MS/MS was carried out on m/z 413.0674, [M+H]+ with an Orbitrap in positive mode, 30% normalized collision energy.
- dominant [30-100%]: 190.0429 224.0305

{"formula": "C18H16N6S3", "fragments": "224.0305 C9H10N3S2+; 190.0429 C9H8N3S+", "groups": "aniline nitrogen, thioether, benzene ring, thiophene, pyrimidine", "smiles": "Nc1nc(SCc2nnc(Nc3ccccc3)s2)nc2sc3c(c12)CCC3"}
